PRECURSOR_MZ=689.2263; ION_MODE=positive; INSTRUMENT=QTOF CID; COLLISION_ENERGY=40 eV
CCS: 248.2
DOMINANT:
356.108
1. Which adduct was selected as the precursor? [2M+Na]+
2. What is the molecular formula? C15H18F3NO4
3. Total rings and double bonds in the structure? 6
